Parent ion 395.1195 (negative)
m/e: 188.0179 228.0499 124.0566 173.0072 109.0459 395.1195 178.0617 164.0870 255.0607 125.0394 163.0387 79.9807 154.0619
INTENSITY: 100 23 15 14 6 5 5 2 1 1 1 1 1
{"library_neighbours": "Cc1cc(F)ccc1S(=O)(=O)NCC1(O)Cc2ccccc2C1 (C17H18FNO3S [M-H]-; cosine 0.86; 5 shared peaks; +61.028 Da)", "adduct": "[M-H]-", "neutral_mass": "396.1268", "formula": "C17H21FN4O4S", "groups": "sulfonamide, benzene ring, pyrrolidine, pyrimidine, aryl fluoride", "smiles": "Cc1ccc(F)cc1S(=O)(=O)NC1CCN(c2cc(=O)n(C)c(=O)n2C)C1", "instrument": "Bruker timsTOF Pro 2", "collision_energy": "40 eV", "ccs": "190.3"}
